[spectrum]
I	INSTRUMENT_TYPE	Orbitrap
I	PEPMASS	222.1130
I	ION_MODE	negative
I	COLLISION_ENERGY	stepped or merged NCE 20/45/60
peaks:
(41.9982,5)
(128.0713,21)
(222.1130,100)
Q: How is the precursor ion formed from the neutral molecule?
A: [M-H]-
Q: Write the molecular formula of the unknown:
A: C12H17NO3
Q: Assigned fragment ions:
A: 128.0713 C6H10NO2-; 41.9982 CNO-
Q: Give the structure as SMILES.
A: O=C(O)C1CCC(NC(=O)C2CC=CC2)C1
